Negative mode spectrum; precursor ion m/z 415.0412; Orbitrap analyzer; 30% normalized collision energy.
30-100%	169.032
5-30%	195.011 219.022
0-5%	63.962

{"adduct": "[M-H]-", "candidate_formulas": "C14H17ClN6O3S2 (-1.8 ppm), C19H16N2O5S2 (-3.8 ppm), C15H13FN2O11 (-4.5 ppm); 150 CHNOPSFCl formulas within 5 ppm", "formula": "C19H16N2O5S2", "precursor_ion": "C19H15N2O5S2-", "fragments": "219.022 C10H7N2O2S-; 195.011 C9H7O3S-; 63.962 O2S-", "groups": "amide, sulfone, benzene ring, thiazole", "smiles": "Cc1ccc(S(=O)(=O)CC(=O)Nc2nc(-c3ccc4c(c3)OCO4)cs2)cc1"}
